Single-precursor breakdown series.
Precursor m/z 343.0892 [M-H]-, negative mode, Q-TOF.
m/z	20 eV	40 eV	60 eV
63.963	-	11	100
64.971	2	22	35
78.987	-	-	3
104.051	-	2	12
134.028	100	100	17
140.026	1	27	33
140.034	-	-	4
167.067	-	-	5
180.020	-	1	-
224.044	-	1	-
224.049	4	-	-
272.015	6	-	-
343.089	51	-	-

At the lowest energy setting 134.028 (C4H8NO2S-) is the base peak; at the highest, 63.963 (O2S-) is.
Exercise: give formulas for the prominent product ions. 140.026 C7H7ClN-, 134.028 C4H8NO2S-, 104.051 C7H6N-, 64.971 HO2S-, 63.963 O2S-
Neutral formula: C15H21ClN2O3S
What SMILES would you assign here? Cc1ccc(Cl)c(NC(=O)CCCS(=O)(=O)N2CCCC2)c1
